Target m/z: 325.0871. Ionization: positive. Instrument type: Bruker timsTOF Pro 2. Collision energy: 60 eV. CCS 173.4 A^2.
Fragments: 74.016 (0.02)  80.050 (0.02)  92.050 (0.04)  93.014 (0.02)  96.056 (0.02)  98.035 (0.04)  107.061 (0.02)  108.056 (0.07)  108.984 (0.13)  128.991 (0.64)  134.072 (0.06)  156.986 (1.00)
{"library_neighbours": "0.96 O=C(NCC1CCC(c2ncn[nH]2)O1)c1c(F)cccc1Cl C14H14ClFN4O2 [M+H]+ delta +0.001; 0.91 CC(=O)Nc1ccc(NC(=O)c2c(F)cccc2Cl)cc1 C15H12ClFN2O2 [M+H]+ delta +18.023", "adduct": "[M+H]+", "candidate_formulas": "C14H14ClFN4O2 (+2.8 ppm), C9H19F2O8P (+3.9 ppm), C20H14F2S (+4.3 ppm); 85 CHNOPSFCl formulas within 10 ppm", "formula": "C14H14ClFN4O2", "fragments": "156.986 C7H3ClFO+, 128.991 C6H3ClF+, 108.984 C6H2Cl+", "smiles": "O=C(NCC1CCC(c2ncn[nH]2)O1)c1ccc(Cl)cc1F", "name": "4-chloro-2-fluoro-N-{[(2R,5S)-5-(1H-1,2,4-triazol-5-yl)oxolan-2-yl]methyl}benzamide"}
